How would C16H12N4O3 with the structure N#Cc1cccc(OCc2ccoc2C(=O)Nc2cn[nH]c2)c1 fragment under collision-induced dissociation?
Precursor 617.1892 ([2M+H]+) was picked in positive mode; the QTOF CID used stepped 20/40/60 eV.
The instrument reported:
190.0620 : 100 "C9H8N3O2+", 309.0990 : 75 "C16H13N4O3+", 122.0351 : 31, 173.0343 : 11 "C9H5N2O2+", 163.0512 : 10, 172.0506 : 4 "C9H6N3O+", 134.0235 : 4, 162.0663 : 3 "C8H8N3O+"
CCS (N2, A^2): 249.0
